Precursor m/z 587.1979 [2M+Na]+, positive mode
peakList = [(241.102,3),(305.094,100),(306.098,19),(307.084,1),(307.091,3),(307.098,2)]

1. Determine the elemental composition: C13H18N2O3S
2. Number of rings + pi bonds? 6
3. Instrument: Bruker timsTOF Pro 2
4. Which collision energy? 60 eV
5. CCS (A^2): 227.8
